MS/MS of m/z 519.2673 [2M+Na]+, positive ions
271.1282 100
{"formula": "C11H16N6O", "precursor_ion": "C22H32N12NaO2+", "fragments": "271.1282 C11H16N6NaO+", "instrument": "Bruker timsTOF Pro 2", "collision_energy": "20 eV", "ccs": "240.9"}
